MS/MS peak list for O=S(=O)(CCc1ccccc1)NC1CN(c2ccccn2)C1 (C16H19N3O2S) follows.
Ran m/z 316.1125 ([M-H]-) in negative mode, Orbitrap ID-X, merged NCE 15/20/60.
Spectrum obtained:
mz,intensity
316.111,8
212.049,100
182.038,9
93.045,38
64.970,11
63.962,23
